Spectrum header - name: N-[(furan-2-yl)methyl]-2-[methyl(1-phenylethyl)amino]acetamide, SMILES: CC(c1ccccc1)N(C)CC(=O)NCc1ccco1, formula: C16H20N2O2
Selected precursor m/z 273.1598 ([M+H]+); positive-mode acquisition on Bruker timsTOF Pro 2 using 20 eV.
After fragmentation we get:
mz[81.034]=72;
mz[98.060]=8;
mz[101.071]=9;
mz[105.070]=98;
mz[124.076]=3;
mz[169.098]=100;
mz[273.160]=3
CCS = 164.8
